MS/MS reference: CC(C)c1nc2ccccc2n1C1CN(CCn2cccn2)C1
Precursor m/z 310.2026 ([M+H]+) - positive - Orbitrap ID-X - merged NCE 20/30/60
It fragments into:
<ms2>
<pt m_z="54.0335" ab="422" assignment="C3H4N+"/>
<pt m_z="80.0491" ab="34" assignment="C5H6N+"/>
<pt m_z="82.0648" ab="999" assignment="C5H8N+"/>
<pt m_z="95.0600" ab="59" assignment="C5H7N2+"/>
<pt m_z="117.0693" ab="29"/>
<pt m_z="150.1023" ab="477" assignment="C8H12N3+"/>
<pt m_z="214.1593" ab="43"/>
<pt m_z="310.2023" ab="229" assignment="C18H24N5+"/>
</ms2>
